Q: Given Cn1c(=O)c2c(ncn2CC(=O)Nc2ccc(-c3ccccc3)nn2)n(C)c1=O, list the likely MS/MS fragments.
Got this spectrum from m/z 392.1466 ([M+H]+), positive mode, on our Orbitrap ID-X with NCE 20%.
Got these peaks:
strong (30-100%)	212.0819,392.1464
medium (5-30%)	172.0871,211.0827,221.0671
weak (0-5%)	193.0725
